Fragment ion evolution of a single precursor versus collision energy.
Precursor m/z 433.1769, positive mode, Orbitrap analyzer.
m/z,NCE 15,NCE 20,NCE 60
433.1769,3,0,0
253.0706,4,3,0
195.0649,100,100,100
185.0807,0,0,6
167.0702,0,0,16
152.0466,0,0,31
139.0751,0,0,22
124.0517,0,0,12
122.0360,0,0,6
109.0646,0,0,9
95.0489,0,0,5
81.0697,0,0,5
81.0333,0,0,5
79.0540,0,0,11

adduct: [M+H]+
fragments: 195.0649 C10H11O4+; 167.0702 C9H11O3+; 152.0466 C8H8O3+; 139.0751 C8H11O2+; 124.0517 C7H8O2+; 79.0540 C6H7+
formula: C22H25FN2O6
name: 2-[4-(2-FLUOROPHENYL)PIPERAZIN-1-YL]-2-OXOETHYL 3,4,5-TRIMETHOXYBENZOATE
smiles: COc1cc(C(=O)OCC(=O)N2CCN(c3ccccc3F)CC2)cc(OC)c1OC
